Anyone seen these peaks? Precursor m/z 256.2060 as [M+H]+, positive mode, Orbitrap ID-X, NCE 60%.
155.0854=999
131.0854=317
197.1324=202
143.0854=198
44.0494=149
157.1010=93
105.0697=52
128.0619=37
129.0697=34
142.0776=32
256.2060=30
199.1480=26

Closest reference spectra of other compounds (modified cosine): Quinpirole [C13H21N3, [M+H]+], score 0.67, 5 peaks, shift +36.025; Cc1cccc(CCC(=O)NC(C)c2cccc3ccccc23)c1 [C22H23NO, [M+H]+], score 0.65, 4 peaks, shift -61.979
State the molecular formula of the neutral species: C18H25N
Which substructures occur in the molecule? tertiary amine; benzene ring; piperidine
Any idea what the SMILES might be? Cc1ccc2c(c1)C13CCCCC1C(C2)N(C)CC3
What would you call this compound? N,3-Dimethylmorphinan
